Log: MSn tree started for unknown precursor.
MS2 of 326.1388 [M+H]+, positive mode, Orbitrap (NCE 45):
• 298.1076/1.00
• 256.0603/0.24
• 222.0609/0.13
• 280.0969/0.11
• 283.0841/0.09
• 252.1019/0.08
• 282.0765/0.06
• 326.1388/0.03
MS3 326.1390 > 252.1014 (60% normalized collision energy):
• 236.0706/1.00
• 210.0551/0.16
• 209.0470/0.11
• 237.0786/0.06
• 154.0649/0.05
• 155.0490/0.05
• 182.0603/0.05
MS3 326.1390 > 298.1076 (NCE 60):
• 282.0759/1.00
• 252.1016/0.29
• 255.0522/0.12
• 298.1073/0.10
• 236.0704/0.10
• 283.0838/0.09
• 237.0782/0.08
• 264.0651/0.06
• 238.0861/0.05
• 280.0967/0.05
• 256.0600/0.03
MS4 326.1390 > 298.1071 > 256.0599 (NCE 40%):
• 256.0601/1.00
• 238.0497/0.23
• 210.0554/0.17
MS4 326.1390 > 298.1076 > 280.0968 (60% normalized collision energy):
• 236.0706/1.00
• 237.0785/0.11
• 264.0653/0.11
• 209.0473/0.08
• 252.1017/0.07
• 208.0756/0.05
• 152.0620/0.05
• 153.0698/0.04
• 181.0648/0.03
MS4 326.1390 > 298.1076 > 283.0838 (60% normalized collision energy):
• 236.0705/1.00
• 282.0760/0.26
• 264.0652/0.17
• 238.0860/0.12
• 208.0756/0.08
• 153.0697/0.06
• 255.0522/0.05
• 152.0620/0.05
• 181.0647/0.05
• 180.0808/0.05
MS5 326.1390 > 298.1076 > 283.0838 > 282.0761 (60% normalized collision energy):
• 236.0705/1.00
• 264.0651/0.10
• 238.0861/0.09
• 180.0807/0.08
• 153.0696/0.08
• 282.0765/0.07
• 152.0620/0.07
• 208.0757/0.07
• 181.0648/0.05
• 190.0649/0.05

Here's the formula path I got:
C19H20NO4+ -(C3H6O2)-> C16H14NO2+
C19H20NO4+ -(C2H4)-> C17H16NO4+ -(C3H6)-> C14H10NO4+
C19H20NO4+ -(C2H4)-> C17H16NO4+ -(H2O)-> C17H14NO3+
C19H20NO4+ -(C2H4)-> C17H16NO4+ -(CH3)-> C16H13NO4+ -(H)-> C16H12NO4+
FORMULA: C19H19NO4
NAME: ethyl 7-isopropyl-2-methyl-5-oxo-5H-chromeno[2,3-b]pyridine-3-carboxylate
SMILES: CCOC(=O)c1cc2c(=O)c3cc(C(C)C)ccc3oc2nc1C
